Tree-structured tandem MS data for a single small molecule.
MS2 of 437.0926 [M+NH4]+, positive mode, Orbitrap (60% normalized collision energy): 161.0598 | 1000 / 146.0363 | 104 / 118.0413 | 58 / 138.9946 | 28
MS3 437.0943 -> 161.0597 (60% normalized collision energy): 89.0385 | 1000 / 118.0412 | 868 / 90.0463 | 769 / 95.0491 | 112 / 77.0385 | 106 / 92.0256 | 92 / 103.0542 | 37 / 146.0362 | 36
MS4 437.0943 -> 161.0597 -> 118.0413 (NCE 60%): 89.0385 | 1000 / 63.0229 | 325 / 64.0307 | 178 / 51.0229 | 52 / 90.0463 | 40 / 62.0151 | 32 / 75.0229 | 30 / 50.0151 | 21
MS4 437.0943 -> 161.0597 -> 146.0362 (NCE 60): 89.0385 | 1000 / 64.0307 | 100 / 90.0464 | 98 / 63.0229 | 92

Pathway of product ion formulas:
C20H22ClN2O5S+ -(C10H13ClN2O3S)-> C10H9O2+ -(C2H3O)-> C8H6O+
C20H22ClN2O5S+ -(C10H13ClN2O3S)-> C10H9O2+ -(CH3)-> C9H6O2+
FORMULA: C20H18ClNO5S
SMILES: c1ccc2cc(CNC(=O)C3(S(=O)(=O)c4ccc(Cl)cc4)CC3)oc2c1OC
